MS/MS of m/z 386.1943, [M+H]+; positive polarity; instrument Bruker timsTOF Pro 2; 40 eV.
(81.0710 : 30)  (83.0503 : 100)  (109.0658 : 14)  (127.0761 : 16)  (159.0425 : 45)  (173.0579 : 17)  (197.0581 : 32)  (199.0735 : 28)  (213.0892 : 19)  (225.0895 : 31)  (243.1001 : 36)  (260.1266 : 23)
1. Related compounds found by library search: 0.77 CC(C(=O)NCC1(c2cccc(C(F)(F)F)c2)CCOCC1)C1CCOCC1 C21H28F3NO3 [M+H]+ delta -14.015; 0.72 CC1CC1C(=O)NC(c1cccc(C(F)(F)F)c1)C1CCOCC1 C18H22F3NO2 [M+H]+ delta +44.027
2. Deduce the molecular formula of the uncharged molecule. C20H26F3NO3
3. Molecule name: 3-(oxolan-3-yl)-N-({4-[3-(trifluoromethyl)phenyl]oxan-4-yl}methyl)propanamide
4. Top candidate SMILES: O=C(CCC1CCOC1)NCC1(c2cccc(C(F)(F)F)c2)CCOCC1
